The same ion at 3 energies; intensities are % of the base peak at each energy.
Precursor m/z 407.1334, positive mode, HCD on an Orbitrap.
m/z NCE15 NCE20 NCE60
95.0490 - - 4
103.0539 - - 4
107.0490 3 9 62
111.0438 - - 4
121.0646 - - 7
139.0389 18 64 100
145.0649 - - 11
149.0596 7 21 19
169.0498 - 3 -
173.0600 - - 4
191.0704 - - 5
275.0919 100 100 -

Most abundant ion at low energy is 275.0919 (C15H15O5+); at high energy it is 139.0389 (C7H7O3+).
1. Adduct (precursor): [M+H]+
2. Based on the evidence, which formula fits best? C20H22O9
3. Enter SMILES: OCC1OC(Oc2cc(O)c3c(c2)OC(c2ccc(O)cc2)C(O)C3)C(O)C1O
